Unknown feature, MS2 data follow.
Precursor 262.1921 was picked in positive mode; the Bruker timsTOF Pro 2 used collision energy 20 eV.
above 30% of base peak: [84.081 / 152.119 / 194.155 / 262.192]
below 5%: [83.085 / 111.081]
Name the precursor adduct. [M+H]+. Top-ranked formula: C15H23N3O. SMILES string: n1(C2CCCN(C(=O)CC3CCCC3)C2)cccn1.
